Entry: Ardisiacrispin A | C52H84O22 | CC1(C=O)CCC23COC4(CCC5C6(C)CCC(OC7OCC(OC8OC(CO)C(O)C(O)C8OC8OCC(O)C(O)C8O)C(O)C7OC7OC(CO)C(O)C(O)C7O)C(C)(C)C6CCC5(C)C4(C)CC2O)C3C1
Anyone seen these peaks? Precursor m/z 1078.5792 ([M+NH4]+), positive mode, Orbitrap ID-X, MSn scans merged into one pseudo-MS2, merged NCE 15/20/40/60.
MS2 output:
(57.033;15)
(69.033;11)
(73.028;13)
(85.028;23)
(95.085;14)
(97.028;35)
(115.039;17)
(145.049;18)
(259.081;28)
(265.092;20)
(295.102;100)
(427.143;16)
(437.341;38)
(455.352;75)
